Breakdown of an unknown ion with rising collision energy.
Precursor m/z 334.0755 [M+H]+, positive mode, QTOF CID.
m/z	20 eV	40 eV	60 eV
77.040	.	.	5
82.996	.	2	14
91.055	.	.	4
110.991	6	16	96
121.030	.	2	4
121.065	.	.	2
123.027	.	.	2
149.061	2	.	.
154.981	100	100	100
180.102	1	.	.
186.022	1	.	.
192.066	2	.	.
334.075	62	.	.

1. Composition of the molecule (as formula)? C16H15NO5S
2. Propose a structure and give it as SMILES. CN(CC1COc2ccccc2O1)C(=O)c1ccc(C(=O)O)s1
